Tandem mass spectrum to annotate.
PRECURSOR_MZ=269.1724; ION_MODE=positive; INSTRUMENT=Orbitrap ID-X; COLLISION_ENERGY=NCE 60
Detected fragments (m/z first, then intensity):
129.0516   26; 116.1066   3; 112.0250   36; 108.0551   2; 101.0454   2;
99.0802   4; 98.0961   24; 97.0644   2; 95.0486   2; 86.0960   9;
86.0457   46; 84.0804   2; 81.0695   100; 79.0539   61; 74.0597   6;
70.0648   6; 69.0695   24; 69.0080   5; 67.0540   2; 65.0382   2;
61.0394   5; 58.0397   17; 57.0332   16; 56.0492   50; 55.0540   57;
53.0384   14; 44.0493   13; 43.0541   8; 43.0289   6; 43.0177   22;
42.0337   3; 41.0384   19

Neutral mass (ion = [M+H]+): 269.1724 - 1.0073 = 268.1651 Da.
Only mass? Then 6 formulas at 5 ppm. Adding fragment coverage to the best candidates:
C11H20N6O2 +1.3 ppm, 100%
C8H21FN6O3 -3.0 ppm, 50%
C16H22F2O +4.7 ppm, 60%
C11H20N6O2 accounts for m/z 56.0492 as C3H6N+, something the runner-up C16H22F2O cannot do.
In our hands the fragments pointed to C11H20N6O2: +1.3 ppm, RDBE 5.
Given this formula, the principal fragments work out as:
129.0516 C2H5N6O+, loss of C9H16O
112.0250 C2H2N5O+, loss of C9H19NO
86.0457 CH4N5+, loss of C10H17NO2
81.0695 C6H9+, loss of C5H12N6O2
79.0539 C6H7+, loss of C5H14N6O2
56.0492 C3H6N+, loss of C8H15N5O2
55.0540 C4H7+, loss of C7H14N6O2
Answer: C11H20N6O2, CC(C)n1nnc(NC(=O)NC2CCOC2CC)n1
Because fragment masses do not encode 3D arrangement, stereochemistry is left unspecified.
